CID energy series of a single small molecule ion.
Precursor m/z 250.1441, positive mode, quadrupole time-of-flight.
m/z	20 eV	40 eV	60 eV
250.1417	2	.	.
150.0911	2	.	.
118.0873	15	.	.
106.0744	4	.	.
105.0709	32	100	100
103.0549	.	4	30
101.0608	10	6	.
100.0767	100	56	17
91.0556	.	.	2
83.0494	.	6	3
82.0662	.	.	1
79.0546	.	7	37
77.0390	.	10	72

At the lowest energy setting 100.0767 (C5H10NO+) is the base peak; at the highest, 105.0709 (C8H9+) is.
{"adduct": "[M+H]+", "formula": "C14H19NO3", "smiles": "Cc1cccc(CC(=O)NC(C)CCC(=O)O)c1"}
